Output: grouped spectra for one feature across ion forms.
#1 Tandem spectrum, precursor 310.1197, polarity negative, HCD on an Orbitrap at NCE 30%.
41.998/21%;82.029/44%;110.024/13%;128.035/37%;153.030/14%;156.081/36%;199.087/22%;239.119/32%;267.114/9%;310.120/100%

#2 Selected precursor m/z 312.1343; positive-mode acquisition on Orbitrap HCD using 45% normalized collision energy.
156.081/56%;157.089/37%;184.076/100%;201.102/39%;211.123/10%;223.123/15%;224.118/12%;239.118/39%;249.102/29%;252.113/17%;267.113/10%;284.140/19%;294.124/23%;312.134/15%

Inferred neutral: 311.1270 from 310.1197 as [M-H]-; 311.1270 from 312.1343 as [M+H]+
Composition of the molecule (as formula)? C17H17N3O3. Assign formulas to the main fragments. from the [M+H]+ precursor, 239.118 C15H15N2O+; 201.102 C12H13N2O+; 184.076 C12H10NO+; 157.089 C11H11N+; 156.081 C11H10N+. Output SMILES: Cc1ccc2nc(C)cc(C(=O)NC3CCC(=O)NC3=O)c2c1.
